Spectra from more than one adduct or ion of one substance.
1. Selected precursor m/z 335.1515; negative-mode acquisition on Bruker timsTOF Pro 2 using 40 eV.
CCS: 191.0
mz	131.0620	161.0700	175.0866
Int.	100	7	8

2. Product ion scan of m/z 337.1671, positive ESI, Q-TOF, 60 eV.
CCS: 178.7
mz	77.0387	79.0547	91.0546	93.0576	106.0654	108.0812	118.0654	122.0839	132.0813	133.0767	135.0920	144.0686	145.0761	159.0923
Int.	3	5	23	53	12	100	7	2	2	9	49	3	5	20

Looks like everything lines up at 336.1588 from 335.1515 as [M-H]-; 336.1598 from 337.1671 as [M+H]+ neutral.
Q: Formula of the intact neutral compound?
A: C19H20N4O2
Q: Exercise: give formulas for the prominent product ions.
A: from the [M-H]- precursor, 175.0866 C10H11N2O-, 161.0700 C9H9N2O-, 131.0620 C8H7N2-
Q: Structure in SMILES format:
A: CC(=O)Nc1ccc(C)cc1NCc1nc(-c2cccc(C)c2)no1
Q: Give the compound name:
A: N-[4-methyl-2-({[3-(3-methylphenyl)-1,2,4-oxadiazol-5-yl]methyl}amino)phenyl]acetamide
